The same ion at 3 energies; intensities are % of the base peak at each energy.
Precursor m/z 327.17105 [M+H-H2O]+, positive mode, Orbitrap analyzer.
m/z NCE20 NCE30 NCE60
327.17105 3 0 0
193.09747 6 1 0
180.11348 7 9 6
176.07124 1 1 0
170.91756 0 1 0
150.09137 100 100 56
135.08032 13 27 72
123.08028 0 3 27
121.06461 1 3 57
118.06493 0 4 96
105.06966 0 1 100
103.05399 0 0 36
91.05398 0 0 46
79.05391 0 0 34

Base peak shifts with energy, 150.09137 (C9H12NO+) first, then 105.06966 (C8H9+) at the top of the ramp.
Can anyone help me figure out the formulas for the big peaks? 150.09137 C9H12NO+; 135.08032 C9H11O+; 123.08028 C8H11O+; 121.06461 C8H9O+; 118.06493 C8H8N+; 105.06966 C8H9+; 103.05399 C8H7+; 91.05398 C7H7+
What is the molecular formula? C19H24N2O4
What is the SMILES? COc1cccc(C(O)CNC(=O)NC(C)c2cccc(OC)c2)c1
